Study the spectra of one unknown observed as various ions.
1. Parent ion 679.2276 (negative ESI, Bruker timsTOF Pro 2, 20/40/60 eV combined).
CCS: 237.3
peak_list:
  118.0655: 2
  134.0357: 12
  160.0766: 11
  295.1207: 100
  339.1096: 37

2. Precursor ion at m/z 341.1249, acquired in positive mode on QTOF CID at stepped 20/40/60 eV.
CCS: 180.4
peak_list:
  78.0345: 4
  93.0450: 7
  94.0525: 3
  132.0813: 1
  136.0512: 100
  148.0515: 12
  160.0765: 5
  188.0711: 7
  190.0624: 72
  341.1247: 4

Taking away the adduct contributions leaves 340.1174 from 679.2276 as [2M-H]-; 340.1176 from 341.1249 as [M+H]+.
Proposed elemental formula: C17H16N4O4. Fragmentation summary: from the [2M-H]- precursor, 339.1096 C17H15N4O4-, 295.1207 C16H15N4O2-, 160.0766 C10H10NO-, 134.0357 C6H4N3O-. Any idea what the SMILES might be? O=C(O)Cc1cccc(NC(=O)CCn2nc3ccccn3c2=O)c1. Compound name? 2-[3-(3-{3-oxo-2H,3H-[1,2,4]triazolo[4,3-a]pyridin-2-yl}propanamido)phenyl]acetic acid.
